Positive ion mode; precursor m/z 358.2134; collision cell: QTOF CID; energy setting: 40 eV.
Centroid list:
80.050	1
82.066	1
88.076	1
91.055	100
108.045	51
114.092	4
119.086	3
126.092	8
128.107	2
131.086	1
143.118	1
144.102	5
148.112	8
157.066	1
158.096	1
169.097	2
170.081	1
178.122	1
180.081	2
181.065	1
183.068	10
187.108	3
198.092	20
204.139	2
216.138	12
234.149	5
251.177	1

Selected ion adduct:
[M+H]+
Candidate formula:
C20H27N3O3
Enter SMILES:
Cc1cc(C(=O)NCC2(CO)COCC(C)N2Cc2ccccc2)c[nH]1
